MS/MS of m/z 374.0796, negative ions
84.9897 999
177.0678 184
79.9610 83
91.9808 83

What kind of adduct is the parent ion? [M-H]-
Neutral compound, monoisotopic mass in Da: 375.0864
What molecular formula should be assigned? C15H16F3N3O3S
Name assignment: N-({5H,6H,7H,8H-imidazo[1,2-a]pyridin-6-yl}methyl)-2-(trifluoromethoxy)benzene-1-sulfonamide
Structure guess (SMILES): O=S(=O)(NCC1CCc2nccn2C1)c1ccccc1OC(F)(F)F
MS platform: Bruker timsTOF Pro 2
Energy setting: 60 eV
CCS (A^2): 191.1
